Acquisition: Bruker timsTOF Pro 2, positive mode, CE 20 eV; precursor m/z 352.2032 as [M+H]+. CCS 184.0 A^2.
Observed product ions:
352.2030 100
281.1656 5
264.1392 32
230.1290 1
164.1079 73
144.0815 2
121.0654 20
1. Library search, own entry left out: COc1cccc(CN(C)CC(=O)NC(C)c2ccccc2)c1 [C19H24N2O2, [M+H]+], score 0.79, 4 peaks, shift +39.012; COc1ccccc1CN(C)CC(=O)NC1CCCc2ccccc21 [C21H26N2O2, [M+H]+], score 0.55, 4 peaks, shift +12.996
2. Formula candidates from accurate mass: C11H26FN9OS (-1.7 ppm), C13H27ClFN7O (+2.7 ppm), C21H25N3O2 (+3.5 ppm), C18H26F5N (-7.5 ppm), C14H30FN5S2 (+9.3 ppm); 30 CHNOPSFCl formulas within 10 ppm
3. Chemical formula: C21H25N3O2
4. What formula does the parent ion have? C21H26N3O2+
5. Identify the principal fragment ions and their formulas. 164.1079 C10H14NO+; 121.0654 C8H9O+
6. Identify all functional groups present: amide, methoxy, tertiary amine, benzene ring, indole
7. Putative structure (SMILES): COc1cccc(CN(C)CC(=O)NCCc2c[nH]c3ccccc23)c1
8. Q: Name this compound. N-[2-(1H-indol-3-yl)ethyl]-2-{[(3-methoxyphenyl)methyl](methyl)amino}acetamide
